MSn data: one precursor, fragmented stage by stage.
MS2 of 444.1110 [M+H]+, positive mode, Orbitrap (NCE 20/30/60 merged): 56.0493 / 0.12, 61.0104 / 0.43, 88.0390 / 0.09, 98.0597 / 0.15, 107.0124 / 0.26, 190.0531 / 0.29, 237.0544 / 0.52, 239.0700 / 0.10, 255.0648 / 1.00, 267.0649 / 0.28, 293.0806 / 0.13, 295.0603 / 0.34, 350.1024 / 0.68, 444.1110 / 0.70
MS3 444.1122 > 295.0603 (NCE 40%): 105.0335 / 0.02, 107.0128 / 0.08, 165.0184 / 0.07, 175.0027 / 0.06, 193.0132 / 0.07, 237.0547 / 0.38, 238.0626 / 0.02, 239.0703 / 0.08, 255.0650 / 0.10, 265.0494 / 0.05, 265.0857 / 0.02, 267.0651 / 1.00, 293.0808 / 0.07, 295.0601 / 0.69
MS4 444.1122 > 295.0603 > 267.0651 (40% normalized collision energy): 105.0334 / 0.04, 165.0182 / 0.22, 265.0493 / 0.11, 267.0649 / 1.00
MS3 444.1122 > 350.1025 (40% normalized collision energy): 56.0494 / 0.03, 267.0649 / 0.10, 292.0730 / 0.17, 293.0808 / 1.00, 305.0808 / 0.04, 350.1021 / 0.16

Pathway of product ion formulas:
C22H22NO7S+ -(C5H11NO2S)-> C17H11O5+ -(CO)-> C16H11O4+
C22H22NO7S+ -(C2H6O2S)-> C20H16NO5+
- What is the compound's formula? C22H21NO7S
- 2D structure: CSCCC(NC(=O)COc1cc(O)c2c(=O)cc(-c3ccccc3)oc2c1)C(=O)O
